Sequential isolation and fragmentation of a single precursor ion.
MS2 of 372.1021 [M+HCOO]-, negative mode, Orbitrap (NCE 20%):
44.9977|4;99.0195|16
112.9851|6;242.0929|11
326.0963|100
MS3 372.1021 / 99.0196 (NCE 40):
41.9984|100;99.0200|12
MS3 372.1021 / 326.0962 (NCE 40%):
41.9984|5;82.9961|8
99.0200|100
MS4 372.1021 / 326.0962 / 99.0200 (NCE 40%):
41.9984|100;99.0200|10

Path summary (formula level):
C18H18N3O4S-, minus C15H15NO2S gives C3H3N2O2-
C18H18N3O4S-, minus CH2O2 gives C17H16N3O2S-, minus C14H13NS gives C3H3N2O2-
Formula	C17H17N3O2S
Smiles	O=C(CNC(=O)c1cccs1)NCCc1c[nH]c2ccccc12
Name	N-[2-(1H-indol-3-yl)ethyl]-2-[(thiophen-2-yl)formamido]acetamide
